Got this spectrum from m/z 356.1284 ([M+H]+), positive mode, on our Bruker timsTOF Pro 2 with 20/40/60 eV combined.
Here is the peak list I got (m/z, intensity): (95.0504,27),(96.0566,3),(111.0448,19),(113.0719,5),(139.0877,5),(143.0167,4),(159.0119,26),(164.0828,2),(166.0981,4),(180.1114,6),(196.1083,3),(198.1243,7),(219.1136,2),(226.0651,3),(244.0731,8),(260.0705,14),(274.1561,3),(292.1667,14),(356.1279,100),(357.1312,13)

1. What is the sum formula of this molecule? C15H21N3O5S
2. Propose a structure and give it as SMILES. Cc1cc(S(=O)(=O)N2CCOC(c3nnc(C(C)C)o3)C2)c(C)o1
